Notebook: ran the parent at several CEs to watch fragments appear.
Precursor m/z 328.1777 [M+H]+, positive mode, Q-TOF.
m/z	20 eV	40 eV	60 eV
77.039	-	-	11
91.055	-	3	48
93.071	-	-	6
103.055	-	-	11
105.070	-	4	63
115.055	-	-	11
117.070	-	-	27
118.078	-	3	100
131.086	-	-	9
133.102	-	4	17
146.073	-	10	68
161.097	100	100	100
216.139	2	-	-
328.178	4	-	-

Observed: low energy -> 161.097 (C11H13O+) base peak; high energy -> 118.078 (C9H10+) base peak.
FRAGMENTS	161.097 C11H13O+, 133.102 C10H13+, 118.078 C9H10+, 117.070 C9H9+, 115.055 C9H7+, 77.039 C6H5+
FORMULA	C17H21N5O2
SMILES	CC(C)(C)c1ccc(C(=O)N2CC(n3cc(C(N)=O)nn3)C2)cc1
